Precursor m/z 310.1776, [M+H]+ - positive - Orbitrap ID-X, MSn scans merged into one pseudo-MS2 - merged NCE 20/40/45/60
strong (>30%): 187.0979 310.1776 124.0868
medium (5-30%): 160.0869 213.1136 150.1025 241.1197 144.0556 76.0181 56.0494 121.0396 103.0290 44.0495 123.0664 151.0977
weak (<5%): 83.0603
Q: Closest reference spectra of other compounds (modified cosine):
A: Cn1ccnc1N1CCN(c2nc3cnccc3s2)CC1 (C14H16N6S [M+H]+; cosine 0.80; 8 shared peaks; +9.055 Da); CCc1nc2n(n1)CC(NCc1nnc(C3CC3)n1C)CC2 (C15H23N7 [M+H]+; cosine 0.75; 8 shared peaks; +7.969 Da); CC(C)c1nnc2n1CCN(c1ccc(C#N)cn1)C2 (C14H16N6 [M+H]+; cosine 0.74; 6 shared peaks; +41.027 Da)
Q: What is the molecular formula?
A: C16H19N7
Q: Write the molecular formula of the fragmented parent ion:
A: C16H20N7+
Q: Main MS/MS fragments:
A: 213.1136 C12H13N4+; 187.0979 C10H11N4+; 150.1025 C8H12N3+; 144.0556 C8H6N3+; 124.0868 C6H10N3+; 103.0290 C6H3N2+; 56.0494 C3H6N+; 44.0495 C2H6N+
Q: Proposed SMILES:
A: Cc1nc(N2CCN(c3nccn3C)CC2)c2ccncc2n1
